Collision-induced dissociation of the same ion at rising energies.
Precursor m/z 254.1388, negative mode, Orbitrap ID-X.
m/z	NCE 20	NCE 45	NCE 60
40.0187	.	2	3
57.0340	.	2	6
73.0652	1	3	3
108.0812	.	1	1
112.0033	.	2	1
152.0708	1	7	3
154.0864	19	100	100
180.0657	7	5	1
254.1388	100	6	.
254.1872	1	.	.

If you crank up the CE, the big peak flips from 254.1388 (C13H20NO4-) to 154.0864 (C8H12NO2-).
ADDUCT: [M-H]-
FRAGMENTS: 154.0864 C8H12NO2-
FORMULA: C13H21NO4
CLASS: Organic acids and derivatives > Carboxylic acids and derivatives
SMILES: CC(C)(C)OC(=O)N1C(C(=O)O)CC2CCCC21
